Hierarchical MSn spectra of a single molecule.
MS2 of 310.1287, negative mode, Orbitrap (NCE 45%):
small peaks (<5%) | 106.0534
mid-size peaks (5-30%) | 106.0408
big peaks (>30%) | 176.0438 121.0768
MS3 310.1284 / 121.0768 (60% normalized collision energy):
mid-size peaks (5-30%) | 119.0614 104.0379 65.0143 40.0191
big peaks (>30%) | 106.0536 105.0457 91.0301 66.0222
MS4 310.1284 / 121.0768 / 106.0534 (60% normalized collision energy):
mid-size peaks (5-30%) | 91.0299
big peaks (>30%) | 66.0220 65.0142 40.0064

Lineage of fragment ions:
C14H15F3N5-, minus C7H6F3N3 gives C7H9N2-, minus CH3 gives C6H6N2-
Adduct: [M-H]-
Formula: C14H16F3N5
Smiles: Cc1cc(C(F)(F)F)nc(N2CCC(c3ncc[nH]3)CC2)n1
